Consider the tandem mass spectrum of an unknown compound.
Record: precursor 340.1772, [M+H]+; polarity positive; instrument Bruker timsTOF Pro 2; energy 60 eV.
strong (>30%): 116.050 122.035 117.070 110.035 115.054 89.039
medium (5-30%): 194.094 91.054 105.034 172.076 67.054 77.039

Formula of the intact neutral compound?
C18H21N5O2
Can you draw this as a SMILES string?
CN(Cc1ccc(C#N)cc1)C(=O)Nc1ccnn1CC1CCOC1
Name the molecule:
1-[(4-cyanophenyl)methyl]-1-methyl-3-{1-[(oxolan-3-yl)methyl]-1H-pyrazol-5-yl}urea
